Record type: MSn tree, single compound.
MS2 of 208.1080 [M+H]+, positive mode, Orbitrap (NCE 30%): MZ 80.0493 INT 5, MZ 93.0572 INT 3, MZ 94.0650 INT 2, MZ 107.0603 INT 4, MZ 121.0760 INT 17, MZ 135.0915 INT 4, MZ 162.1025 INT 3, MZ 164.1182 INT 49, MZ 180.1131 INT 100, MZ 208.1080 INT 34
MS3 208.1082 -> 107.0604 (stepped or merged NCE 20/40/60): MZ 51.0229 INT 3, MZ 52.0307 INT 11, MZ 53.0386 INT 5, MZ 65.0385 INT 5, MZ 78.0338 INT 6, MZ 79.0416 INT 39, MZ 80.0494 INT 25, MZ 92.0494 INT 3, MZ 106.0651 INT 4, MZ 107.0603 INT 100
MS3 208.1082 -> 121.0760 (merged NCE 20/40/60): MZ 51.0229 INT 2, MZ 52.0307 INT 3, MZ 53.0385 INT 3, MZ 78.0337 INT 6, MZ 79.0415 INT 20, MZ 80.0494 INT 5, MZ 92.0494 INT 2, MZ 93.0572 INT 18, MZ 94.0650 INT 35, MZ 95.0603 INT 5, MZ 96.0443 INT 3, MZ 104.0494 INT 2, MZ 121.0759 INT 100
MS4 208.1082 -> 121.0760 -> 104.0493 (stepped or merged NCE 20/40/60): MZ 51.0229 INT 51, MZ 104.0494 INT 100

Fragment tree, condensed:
C10H14N3O2+ -(C4H7NO2)-> C6H7N2+
C10H14N3O2+ -(C3H5NO2)-> C7H9N2+ -(H3N)-> C7H6N+
Formula: C10H13N3O2
Smiles: OC(=O)c1cc(N2CCNCC2)ccn1
Name: 4-(piperazin-1-yl)pyridine-2-carboxylic acid
